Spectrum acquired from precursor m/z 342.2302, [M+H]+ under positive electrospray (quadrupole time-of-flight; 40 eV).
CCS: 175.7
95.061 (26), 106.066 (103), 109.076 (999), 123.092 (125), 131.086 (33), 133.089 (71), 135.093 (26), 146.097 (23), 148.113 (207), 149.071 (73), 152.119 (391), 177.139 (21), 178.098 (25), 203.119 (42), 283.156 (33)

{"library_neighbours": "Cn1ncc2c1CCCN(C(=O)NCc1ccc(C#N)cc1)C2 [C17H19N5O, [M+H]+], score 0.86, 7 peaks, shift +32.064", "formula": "C19H27N5O", "fragments": "152.119 C8H14N3+, 148.113 C10H14N+, 123.092 C7H11N2+, 109.076 C6H9N2+, 106.066 C7H8N+", "smiles": "C(=O)(NCc1cccc(NC(C)C)c1)N1CCCc2c(cnn2C)C1"}
